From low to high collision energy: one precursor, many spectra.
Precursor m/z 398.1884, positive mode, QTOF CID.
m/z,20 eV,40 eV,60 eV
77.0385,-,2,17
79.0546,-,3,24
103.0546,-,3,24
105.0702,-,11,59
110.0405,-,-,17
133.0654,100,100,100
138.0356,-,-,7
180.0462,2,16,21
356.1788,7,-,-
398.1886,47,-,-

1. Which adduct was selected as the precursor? [M+H]+
2. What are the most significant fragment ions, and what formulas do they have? 180.0462 C9H7FNO2+; 110.0405 C6H5FN+; 105.0702 C8H9+; 103.0546 C8H7+; 79.0546 C6H7+; 77.0385 C6H5+
3. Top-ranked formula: C22H24FN3O3
4. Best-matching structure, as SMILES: CCc1ccc(C(=O)N2CCN(C(=O)c3cc(NC(C)=O)ccc3F)CC2)cc1
